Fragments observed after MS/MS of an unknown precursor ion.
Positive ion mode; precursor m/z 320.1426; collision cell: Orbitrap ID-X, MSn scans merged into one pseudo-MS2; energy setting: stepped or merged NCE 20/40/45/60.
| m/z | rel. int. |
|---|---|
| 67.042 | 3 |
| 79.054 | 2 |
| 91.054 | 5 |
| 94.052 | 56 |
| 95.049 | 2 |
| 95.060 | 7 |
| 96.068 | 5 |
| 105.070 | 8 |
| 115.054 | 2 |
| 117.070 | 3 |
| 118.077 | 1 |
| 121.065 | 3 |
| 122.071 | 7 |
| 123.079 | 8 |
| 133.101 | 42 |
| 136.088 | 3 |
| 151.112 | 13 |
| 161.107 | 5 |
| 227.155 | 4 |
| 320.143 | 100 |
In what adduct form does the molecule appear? [M+H]+
Suggest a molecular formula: C16H21N3O2S
SMILES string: Cc1cc(C)c(C)c(S(=O)(=O)N2CCc3nc[nH]c3C2)c1C
Compound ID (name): 5-(2,3,5,6-TETRAMETHYLBENZENESULFONYL)-1H,4H,5H,6H,7H-IMIDAZO[4,5-C]PYRIDINE
